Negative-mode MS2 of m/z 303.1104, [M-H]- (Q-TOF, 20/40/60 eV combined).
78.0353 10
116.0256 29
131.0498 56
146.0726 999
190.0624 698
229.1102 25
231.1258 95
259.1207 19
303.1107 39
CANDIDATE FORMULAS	C14H22ClFN2S (+0.2 ppm), C14H16N4O4 (+1.7 ppm), C15H12N8 (-2.7 ppm), C14H19ClF2N2O (+7.5 ppm); 41 CHNOPSFCl formulas within 10 ppm
FORMULA	C14H16N4O4
SMILES	Cc1cc(C(=O)N2CCOCC2C(=O)O)c2cnn(C)c2n1
